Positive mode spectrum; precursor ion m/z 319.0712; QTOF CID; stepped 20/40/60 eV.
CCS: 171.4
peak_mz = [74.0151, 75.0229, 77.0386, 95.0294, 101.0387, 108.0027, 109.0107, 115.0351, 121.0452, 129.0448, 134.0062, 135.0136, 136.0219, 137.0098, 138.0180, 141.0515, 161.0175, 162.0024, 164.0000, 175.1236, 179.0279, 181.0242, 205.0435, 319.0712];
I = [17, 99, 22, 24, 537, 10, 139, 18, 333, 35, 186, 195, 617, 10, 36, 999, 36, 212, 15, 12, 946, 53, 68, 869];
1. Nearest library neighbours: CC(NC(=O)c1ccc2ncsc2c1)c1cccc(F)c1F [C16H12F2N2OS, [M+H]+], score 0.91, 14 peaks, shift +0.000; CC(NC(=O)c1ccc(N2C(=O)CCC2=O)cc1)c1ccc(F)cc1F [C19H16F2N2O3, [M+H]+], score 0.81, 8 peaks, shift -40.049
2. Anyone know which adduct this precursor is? [M+H]+
3. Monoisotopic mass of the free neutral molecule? 318.0638
4. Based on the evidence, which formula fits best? C16H12F2N2OS
5. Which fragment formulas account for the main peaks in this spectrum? 179.0279 C8H7N2OS+; 141.0515 C8H7F2+; 136.0219 C7H6NS+; 121.0452 C8H6F+; 101.0387 C8H5+
6. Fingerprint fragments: 77.0386 = phenyl
7. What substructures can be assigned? amide, benzene ring, thiazole, aryl fluoride
8. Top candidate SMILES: CC(NC(=O)c1ccc2ncsc2c1)c1c(F)cccc1F
